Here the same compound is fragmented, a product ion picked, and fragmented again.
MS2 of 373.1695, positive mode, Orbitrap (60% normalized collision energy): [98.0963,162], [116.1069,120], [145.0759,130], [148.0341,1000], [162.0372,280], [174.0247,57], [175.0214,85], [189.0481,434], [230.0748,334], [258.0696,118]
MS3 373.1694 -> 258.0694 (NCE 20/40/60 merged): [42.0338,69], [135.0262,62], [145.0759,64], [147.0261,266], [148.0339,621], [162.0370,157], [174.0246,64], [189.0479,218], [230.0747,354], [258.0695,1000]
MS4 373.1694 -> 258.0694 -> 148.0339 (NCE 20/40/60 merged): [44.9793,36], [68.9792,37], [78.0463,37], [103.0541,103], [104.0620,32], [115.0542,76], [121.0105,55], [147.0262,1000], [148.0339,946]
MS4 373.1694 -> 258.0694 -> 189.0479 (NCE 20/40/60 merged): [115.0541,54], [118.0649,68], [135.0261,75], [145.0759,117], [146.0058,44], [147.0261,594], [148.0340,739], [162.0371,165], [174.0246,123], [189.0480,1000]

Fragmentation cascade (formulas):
C19H25N4O2S+ -(C6H13NO)-> C13H12N3OS+
ADDUCT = [M+H]+
FORMULA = C19H24N4O2S
SMILES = c1(C)nc2sc(C(c3cccc(C)c3)N3CC(C)OC(C)C3)c(O)n2n1
